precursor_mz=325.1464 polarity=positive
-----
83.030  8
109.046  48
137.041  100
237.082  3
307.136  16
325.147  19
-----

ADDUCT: [M+H]+
FORMULA: C18H17FN4O
PRECURSOR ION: C18H18FN4O+
FRAGMENTS: 307.136 C18H16FN4+, 137.041 C8H6FO+, 109.046 C7H6F+
SMILES: C(C)c1n[nH]c(-c2ccccc2NC(=O)c2ccc(C)c(F)c2)n1
INSTRUMENT: Bruker timsTOF Pro 2
COLLISION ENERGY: 20/40/60 eV combined
CCS: 178.1
